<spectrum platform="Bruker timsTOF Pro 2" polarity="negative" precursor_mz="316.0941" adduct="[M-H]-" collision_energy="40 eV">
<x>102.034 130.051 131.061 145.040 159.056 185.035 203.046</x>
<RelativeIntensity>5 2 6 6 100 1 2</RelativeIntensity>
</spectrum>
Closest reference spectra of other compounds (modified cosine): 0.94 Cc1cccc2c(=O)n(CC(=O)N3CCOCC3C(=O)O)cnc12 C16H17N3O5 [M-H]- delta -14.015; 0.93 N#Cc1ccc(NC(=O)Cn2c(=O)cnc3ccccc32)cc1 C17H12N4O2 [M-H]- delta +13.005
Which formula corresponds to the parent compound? C15H15N3O5
What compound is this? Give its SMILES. O=C(O)C1COCCN1C(=O)Cn1cnc2ccccc2c1=O
